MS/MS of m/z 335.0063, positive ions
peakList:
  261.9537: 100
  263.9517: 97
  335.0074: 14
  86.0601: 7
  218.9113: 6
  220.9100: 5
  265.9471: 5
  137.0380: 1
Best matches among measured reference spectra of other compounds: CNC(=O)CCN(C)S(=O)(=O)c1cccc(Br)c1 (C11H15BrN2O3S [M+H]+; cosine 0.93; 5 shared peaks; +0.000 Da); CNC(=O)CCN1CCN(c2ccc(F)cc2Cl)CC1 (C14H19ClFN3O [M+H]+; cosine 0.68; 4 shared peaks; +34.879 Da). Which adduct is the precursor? [M+H]+. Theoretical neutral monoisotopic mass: 333.9987. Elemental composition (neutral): C11H15BrN2O3S. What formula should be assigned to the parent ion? C11H16BrN2O3S+. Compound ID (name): N-methyl-3-(N-methyl-2-bromobenzenesulfonamido)propanamide. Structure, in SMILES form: S(=O)(=O)(c1ccccc1Br)N(C)CCC(=O)NC. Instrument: Bruker timsTOF Pro 2. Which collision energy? 20 eV. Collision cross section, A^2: 159.3.
